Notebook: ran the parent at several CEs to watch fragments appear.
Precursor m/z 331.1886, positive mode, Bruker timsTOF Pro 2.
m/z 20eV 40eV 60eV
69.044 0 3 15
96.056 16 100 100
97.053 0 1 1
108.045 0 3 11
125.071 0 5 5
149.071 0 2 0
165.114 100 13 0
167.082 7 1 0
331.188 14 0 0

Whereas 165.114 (C8H13N4+) is the most intense fragment under gentle conditions, 96.056 (C4H6N3+) prevails under harsh ones.
Adduct	[M+H]+
Fragments	165.114 C8H13N4+, 108.045 C6H6NO+, 96.056 C4H6N3+
Formula	C16H22N6O2
Smiles	CC(=O)NCc1cc(OC2CCN(Cc3cnn(C)n3)C2)ccn1
